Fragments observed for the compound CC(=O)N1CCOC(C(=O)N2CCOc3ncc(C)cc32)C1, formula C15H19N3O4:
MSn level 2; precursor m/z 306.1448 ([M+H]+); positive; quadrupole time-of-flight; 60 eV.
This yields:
+++ [over 30%]	86.0609 [C4H8NO+]; 151.0875 [C8H11N2O+]
++ [5 to 30%]	80.0504 [C5H6N+]; 81.0581 [C5H7N+]; 82.0662 [C5H8N+]; 92.0502 [C6H6N+]; 94.0661 [C6H8N+]; 95.0608 [C5H7N2+]; 96.0817 [C6H10N+]; 106.0658 [C7H8N+]; 108.0452 [C6H6NO+]; 109.0528 [C6H7NO+]; 117.0454 [C7H5N2+]; 118.0536 [C7H6N2+]; 123.0675 [C7H9NO+]; 123.0928 [C7H11N2+]; 132.0691 [C8H8N2+]; 133.0768 [C8H9N2+]; 149.0719 [C8H9N2O+]
+ [up to 5%]	108.0679 [C6H8N2+]
